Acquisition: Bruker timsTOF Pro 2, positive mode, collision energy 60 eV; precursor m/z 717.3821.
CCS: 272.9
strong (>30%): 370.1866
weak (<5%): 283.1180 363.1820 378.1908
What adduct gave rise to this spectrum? [2M+Na]+
Neutral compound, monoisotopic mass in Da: 347.1957
Q: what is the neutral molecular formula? C17H25N5O3
Which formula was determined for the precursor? C34H50N10NaO6+
RDB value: 8
